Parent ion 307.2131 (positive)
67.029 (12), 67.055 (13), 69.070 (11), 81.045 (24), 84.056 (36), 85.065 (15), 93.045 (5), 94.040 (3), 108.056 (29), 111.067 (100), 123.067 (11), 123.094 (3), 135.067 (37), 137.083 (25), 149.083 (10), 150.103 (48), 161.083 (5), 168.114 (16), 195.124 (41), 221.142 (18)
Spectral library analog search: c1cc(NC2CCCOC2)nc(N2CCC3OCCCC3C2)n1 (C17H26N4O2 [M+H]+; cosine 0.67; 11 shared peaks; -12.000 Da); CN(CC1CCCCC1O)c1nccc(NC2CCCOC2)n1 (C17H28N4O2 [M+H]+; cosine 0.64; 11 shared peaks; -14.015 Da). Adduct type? [M+H]+. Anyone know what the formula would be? C16H26N4O2. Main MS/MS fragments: 150.103 C8H12N3+, 135.067 C6H7N4+, 111.067 C4H7N4+. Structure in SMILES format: CC1CC(Nc2cc(NC3CCCOC3)ncn2)CC(C)O1. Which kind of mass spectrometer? Bruker timsTOF Pro 2. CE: 60 eV. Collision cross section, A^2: 183.8.
